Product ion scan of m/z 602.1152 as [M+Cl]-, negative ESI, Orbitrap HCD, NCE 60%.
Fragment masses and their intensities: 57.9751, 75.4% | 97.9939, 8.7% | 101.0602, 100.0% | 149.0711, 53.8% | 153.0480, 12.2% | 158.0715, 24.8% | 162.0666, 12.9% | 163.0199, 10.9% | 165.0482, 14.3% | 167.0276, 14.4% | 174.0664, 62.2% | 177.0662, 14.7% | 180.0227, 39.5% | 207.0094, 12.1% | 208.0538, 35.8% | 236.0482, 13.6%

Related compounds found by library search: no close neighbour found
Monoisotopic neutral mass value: 567.1458
Assigned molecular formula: C23H29N5O8S2
Likely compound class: Beta lactams
Give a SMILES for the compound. CCC=C(C(=O)NC1C(=O)N2C(C(=O)OCOC(=O)C(C)(C)C)=C(COC(N)=O)CSC12)c1csc(N)n1
Name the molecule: Cefcapene pivoxil
